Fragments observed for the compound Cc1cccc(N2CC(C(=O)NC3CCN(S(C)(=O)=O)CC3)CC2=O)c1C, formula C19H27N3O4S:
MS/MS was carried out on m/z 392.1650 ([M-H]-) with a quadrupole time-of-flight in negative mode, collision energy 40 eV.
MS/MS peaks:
78.988: 10.8 = CH3O2S-; 78.991: 7.4; 98.023: 12.5 = C4H4NO2-; 98.030: 8.4; 110.061: 6.8 = C6H8NO-; 152.068: 6.0; 152.072: 8.3 = C8H10NO2-; 153.102: 7.0 = C8H13N2O-; 175.054: 10.9 = C6H11N2O2S-; 181.098: 100.0 = C9H13N2O2-; 259.075: 88.4 = C10H15N2O4S-; 260.083: 6.9
